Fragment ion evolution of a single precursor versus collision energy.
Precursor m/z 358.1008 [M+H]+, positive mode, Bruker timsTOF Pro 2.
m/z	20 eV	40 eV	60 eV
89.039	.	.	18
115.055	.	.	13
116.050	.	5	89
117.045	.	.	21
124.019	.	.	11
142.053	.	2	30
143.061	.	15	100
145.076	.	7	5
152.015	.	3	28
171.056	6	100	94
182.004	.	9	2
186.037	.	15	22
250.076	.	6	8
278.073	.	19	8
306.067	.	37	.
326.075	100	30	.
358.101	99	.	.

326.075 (C17H10F2N3O2+) rules the low-energy spectrum, and 143.061 (C9H7N2+) rules the high-energy one.
{"formula": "C18H13F2N3O3", "smiles": "COC(=O)c1cc(NC(=O)c2ccc(-n3cccn3)cc2)c(F)cc1F", "name": "methyl 2,4-difluoro-5-[4-(1H-pyrazol-1-yl)benzamido]benzoate"}
